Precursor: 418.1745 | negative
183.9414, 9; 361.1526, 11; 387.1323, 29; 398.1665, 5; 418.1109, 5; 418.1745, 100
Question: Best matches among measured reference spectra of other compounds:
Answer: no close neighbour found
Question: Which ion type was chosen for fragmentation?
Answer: [M-H]-
Question: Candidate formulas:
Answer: C22H24F3N3O2 (-0.7 ppm), C14H26ClF4N7O (-1.4 ppm), C19H31ClFN3O2S (+2.0 ppm), C15H30FNO11 (+3.5 ppm), C14H31FN3O8P (-3.6 ppm); 62 CHNOPSFCl formulas within 5 ppm
Question: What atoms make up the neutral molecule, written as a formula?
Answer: C22H24F3N3O2
Question: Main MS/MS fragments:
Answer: 398.1665 C22H22F2N3O2-; 387.1323 C21H18F3N2O2-; 361.1526 C20H20F3N2O-
Question: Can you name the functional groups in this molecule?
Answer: amide; urea; benzene ring; piperidine; trifluoromethyl
Question: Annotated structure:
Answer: CNC(=O)N1CCCC(c2cccc(C(=O)NCc3ccc(C(F)(F)F)cc3)c2)C1
Question: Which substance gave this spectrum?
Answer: N-METHYL-3-[3-({[4-(TRIFLUOROMETHYL)PHENYL]METHYL}CARBAMOYL)PHENYL]PIPERIDINE-1-CARBOXAMIDE
Question: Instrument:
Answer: Orbitrap ID-X
Question: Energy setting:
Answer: NCE 20
